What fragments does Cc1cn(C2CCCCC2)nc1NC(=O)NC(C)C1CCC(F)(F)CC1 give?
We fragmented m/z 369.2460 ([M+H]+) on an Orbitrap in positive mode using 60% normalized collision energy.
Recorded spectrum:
peak_mz	55.0540	79.0539	81.0444	85.0445	96.0553	98.0709	107.0852	124.0502	127.0914	141.0768	144.1180
Abund	0.04	0.05	0.02	0.09	0.02	0.23	0.08	1.00	0.08	0.11	0.04
